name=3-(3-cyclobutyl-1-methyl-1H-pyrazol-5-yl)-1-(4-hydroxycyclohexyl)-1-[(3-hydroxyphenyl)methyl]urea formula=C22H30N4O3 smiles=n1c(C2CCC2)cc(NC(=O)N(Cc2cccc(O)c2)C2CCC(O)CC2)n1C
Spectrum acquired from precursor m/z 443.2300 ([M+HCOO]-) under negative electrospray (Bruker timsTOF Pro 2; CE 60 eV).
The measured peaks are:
93.0342|87
106.0417|248
107.0496|58
120.0449|59
121.0537|36
122.0619|30
122.0716|92
148.0522|30
150.1004|33
202.1262|30
218.1193|154
220.1346|1000
CCS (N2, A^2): 214.4
